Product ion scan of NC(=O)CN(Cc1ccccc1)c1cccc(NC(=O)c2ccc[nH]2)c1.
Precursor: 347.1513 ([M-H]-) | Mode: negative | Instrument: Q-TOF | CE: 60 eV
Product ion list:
(119.0618, 999) (C7H7N2-),
(66.0353, 631) (C4H4N-),
(212.0825, 530) (C12H10N3O-),
(184.0634, 335) (C11H8N2O-),
(107.0608, 138),
(195.0919, 85) (C13H11N2-),
(91.0419, 75) (C6H5N-),
(117.0473, 72) (C7H5N2-)
CCS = 191.5
